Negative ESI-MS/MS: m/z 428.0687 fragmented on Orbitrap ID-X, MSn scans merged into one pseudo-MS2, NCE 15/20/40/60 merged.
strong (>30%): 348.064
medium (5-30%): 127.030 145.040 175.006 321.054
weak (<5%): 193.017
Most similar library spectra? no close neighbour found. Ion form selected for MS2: [M+Cl]-. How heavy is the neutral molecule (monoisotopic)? 393.0993. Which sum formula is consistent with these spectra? C20H16ClN5O2. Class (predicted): Benzenoids > Benzene and substituted derivatives > Benzonitriles. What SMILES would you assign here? Cc1c(NC(c2nnc(-c3ccc(C#N)cc3)o2)C(C)O)ccc(C#N)c1Cl.
